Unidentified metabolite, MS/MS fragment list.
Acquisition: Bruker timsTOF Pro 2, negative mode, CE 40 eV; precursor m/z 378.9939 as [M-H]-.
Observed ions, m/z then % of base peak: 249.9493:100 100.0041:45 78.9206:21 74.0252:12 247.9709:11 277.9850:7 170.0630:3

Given [M-H]-, one obtains M = 378.9939 + 1.0073 = 380.0012 Da.
The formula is C15H13BrN2O5 (+1.0 ppm, RDBE 10).
Can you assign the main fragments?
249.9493 C10H5BrNO2-, loss of C5H7NO3
247.9709 C11H7BrNO-, loss of C4H5NO4
170.0630 C11H8NO-, loss of C4H4BrNO4
100.0041 C3H2NO3-, loss of C12H10BrNO2
78.9206 Br-, loss of C15H12N2O5; bromide
74.0252 C2H4NO2-, loss of C13H8BrNO3; glycinate
Interpreted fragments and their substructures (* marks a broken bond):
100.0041 *C(=O)NCC(=O)O
74.0252 *NCC(=O)O
The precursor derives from 2-{[4-(8-bromo-2,3-dihydro-1,4-benzodioxin-6-yl)-1H-pyrrol-3-yl]formamido}acetic acid (C15H13BrN2O5), SMILES O=C(O)CNC(=O)c1c[nH]cc1-c1cc(Br)c2c(c1)OCCO2.
